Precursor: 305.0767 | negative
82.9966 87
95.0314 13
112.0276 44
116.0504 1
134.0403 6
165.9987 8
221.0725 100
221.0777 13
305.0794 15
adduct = [M-H]-
formula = C15H15FN2O2S
fragments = 165.9987 C7H4NO2S-; 134.0403 C8H5FN-; 112.0276 C4H4N2O2-; 95.0314 C6H4F-; 82.9966 C4H3S-
smiles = CN(Cc1ccc(F)cc1)C(=O)CNC(=O)c1cccs1
name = N-[(4-fluorophenyl)methyl]-N-methyl-2-[(thiophen-2-yl)formamido]acetamide
instrument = Bruker timsTOF Pro 2
collision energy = stepped 20/40/60 eV
ccs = 168.1
